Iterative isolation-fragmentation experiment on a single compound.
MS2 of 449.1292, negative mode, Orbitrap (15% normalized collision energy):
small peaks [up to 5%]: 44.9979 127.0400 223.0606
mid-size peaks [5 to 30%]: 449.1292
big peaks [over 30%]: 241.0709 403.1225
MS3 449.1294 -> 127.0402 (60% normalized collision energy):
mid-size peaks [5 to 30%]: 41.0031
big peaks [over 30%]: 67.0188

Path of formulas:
C18H25O13- -(C12H18O10)-> C6H7O3-
Question: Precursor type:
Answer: [M+HCOO]-
Question: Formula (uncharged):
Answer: C17H24O11
Question: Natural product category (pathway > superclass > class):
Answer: Terpenoids > Monoterpenoids > Iridoids monoterpenoids
Question: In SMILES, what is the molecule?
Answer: COC(=O)C1=COC(OC2OC(CO)C(O)C(O)C2O)C2C1C=CC2(O)CO
Question: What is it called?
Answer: Gardenoside
